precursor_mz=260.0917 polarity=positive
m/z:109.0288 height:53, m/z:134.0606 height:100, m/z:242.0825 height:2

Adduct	[M+H]+
Candidate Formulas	C14H13NO4 (-0.1 ppm), C8H19Cl2N3O2 (-3.9 ppm), C7H10F5N5 (-4.7 ppm); 12 CHNOPSFCl formulas within 5 ppm
Formula	C14H13NO4
Name	3-methyl-2-(2-methylfuran-3-amido)benzoic acid
Smiles	Cc1cccc(C(=O)O)c1NC(=O)c1ccoc1C
Instrument	Orbitrap ID-X
Collision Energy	15% (normalized)
